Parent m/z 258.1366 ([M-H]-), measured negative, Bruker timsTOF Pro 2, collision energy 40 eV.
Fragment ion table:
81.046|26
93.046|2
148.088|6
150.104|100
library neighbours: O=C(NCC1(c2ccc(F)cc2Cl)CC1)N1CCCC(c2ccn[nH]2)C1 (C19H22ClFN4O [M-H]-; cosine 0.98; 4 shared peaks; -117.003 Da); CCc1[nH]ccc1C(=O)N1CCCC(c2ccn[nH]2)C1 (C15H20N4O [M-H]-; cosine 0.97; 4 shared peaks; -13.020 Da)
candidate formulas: C13H17N5O (+2.2 ppm), C10H18FN5O2 (-2.2 ppm), C13H25NS2 (+4.0 ppm), C11H22N3O2P (-4.2 ppm), C7H19F2N5O3 (-6.6 ppm); 8 CHNOPSFCl formulas within 10 ppm
formula: C13H17N5O
fragments: 150.104 C8H12N3-, 148.088 C8H10N3-, 81.046 C4H5N2-
smiles: Cc1[nH]ncc1C(=O)N1CCCC(c2ccn[nH]2)C1
